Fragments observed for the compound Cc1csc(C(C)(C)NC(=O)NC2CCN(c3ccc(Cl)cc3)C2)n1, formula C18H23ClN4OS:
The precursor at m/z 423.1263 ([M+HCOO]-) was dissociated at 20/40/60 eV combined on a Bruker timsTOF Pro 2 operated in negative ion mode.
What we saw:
98.0075	34
278.1063	17
377.1206	100
Ion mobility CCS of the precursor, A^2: 208.7
